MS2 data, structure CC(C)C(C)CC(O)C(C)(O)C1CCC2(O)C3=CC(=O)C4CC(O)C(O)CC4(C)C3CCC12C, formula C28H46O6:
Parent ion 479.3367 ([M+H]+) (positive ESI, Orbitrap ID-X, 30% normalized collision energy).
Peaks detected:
85.1009 [199] = C6H13+; 95.0852 [1000] = C7H11+; 113.0957 [692] = C7H13O+; 123.1164 [457] = C9H15+; 141.1273 [153] = C9H17O+; 173.0960 [313] = C12H13O+; 187.1115 [220] = C13H15O+; 191.1065 [224] = C12H15O2+; 195.1742 [230] = C13H23O+; 249.1483 [347] = C15H21O3+; 283.1696 [247] = C19H23O2+; 295.2058 [308] = C21H27O+; 313.2164 [258] = C21H29O2+; 425.3046 [181] = C28H41O3+; 443.3161 [227] = C28H43O4+; 461.3261 [181] = C28H45O5+
